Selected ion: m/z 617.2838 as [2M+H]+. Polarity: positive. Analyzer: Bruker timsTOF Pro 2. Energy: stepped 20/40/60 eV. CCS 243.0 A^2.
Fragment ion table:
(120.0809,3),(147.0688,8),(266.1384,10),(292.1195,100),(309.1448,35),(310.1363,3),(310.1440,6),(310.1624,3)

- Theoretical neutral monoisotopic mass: 308.1386
- Anyone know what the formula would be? C16H16N6O
- What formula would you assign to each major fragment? 309.1448 C16H17N6O+, 292.1195 C16H14N5O+, 266.1384 C15H16N5+, 120.0809 C8H10N+
- What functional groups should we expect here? amide, aniline nitrogen, nitrile, benzene ring, piperazine
- 2D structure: c1(C(N)=O)ccc(N2CCN(c3nccnc3C#N)CC2)cc1
